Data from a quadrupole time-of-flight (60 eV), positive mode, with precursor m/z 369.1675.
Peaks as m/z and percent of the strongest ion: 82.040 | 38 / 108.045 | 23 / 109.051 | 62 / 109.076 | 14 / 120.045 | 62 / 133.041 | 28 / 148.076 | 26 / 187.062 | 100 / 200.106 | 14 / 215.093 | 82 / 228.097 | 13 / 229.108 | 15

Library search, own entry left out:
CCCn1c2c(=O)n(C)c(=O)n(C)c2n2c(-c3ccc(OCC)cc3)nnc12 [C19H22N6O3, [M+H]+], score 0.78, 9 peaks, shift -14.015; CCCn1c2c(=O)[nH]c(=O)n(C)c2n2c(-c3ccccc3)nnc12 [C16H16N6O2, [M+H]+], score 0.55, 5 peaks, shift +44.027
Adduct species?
[M+H]+
What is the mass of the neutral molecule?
368.1597
Formula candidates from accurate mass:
C18H20N6O3 (+1.5 ppm), C11H25FN8OS2 (+6.9 ppm), C11H25N6O6P (+7.9 ppm), C12H24F4N2O6 (+8.6 ppm); 77 CHNOPSFCl formulas within 10 ppm
Molecular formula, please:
C18H20N6O3
In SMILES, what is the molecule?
CCCn1c2c(=O)[nH]c(=O)n(C)c2n2c(-c3ccc(OCC)cc3)nnc12
